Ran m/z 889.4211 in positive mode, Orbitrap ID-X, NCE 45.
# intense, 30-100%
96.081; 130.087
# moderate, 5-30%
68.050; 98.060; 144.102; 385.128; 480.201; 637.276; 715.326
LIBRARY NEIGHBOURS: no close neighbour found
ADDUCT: [M+H]+
FORMULA: C49H54F2N8O6
PRECURSOR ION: C49H55F2N8O6+
FRAGMENTS: 130.087 C6H12NO2+
